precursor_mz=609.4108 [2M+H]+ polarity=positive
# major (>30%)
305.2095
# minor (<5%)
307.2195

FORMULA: C15H24N6O
INSTRUMENT: Bruker timsTOF Pro 2
COLLISION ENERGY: 40 eV
CCS: 262.4
